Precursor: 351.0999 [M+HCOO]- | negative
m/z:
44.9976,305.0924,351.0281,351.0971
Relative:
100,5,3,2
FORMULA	C15H15FN2O4
PRECURSOR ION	C16H16FN2O6-
FRAGMENTS	44.9976 CHO2-
SMILES	Cn1cc(C(=O)O)c(=O)c2cc(F)c(N3CCOCC3)cc21
INSTRUMENT	Orbitrap ID-X
COLLISION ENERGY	NCE 15
